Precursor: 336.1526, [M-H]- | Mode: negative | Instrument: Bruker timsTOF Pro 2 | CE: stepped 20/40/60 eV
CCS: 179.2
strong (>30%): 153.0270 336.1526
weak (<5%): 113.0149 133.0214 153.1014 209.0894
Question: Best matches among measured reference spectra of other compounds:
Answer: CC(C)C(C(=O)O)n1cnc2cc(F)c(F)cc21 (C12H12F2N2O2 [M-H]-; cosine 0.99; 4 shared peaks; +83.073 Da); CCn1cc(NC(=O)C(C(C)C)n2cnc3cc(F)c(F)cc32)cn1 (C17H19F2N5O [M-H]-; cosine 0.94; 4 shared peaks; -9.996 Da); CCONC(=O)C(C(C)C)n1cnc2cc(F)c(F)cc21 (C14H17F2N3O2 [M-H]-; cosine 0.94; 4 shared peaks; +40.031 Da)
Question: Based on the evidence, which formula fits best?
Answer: C17H21F2N3O2
Question: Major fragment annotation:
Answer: 209.0894 C11H11F2N2-; 153.0270 C7H3F2N2-; 113.0149 C7HN2-
Question: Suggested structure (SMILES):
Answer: CC(C)C(C(=O)NC1CCOCC1)n1cnc2cc(F)c(F)cc21
